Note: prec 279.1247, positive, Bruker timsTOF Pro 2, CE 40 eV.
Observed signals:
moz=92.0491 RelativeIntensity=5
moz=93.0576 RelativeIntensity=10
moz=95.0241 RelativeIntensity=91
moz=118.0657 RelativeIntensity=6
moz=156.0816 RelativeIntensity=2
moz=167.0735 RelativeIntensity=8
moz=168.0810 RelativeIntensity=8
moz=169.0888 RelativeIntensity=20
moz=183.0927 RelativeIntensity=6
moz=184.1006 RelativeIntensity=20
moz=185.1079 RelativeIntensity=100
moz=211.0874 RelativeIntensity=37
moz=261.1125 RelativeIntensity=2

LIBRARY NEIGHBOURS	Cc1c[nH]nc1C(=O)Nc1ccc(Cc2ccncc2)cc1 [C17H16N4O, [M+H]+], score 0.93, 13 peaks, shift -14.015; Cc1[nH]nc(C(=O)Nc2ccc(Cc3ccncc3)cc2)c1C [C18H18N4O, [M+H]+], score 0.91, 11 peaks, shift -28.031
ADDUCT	[M+H]+
CANDIDATE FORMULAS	C16H14N4O (+2.4 ppm), C14H19N2O2P (-3.6 ppm), C12H22O5S (-4.9 ppm), C13H18N4OS (-9.7 ppm); 22 CHNOPSFCl formulas within 10 ppm
FORMULA	C16H14N4O
FRAGMENTS	211.0874 C13H11N2O+, 185.1079 C12H13N2+, 184.1006 C12H12N2+, 169.0888 C12H11N+, 168.0810 C12H10N+, 167.0735 C12H9N+, 95.0241 C4H3N2O+, 93.0576 C6H7N+
RDBE	12
GROUPS	amide; benzene ring; pyridine; pyrazole
NAME	N-{4-[(pyridin-4-yl)methyl]phenyl}-1H-pyrazole-3-carboxamide
SMILES	O=C(Nc1ccc(Cc2ccncc2)cc1)c1cc[nH]n1
